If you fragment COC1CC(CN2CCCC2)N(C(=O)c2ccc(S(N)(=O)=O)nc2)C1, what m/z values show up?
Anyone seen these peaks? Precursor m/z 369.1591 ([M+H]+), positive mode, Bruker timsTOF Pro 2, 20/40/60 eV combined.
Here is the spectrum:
94.030	4 "C5H4NO+"
121.041	14 "C6H5N2O+"
122.025	19
185.002	19 "C6H5N2O3S+"
198.034	3
234.125	9 "C12H16N3O2+"
235.113	4
298.087	78 "C12H16N3O4S+"
369.161	100 "C16H25N4O4S+"
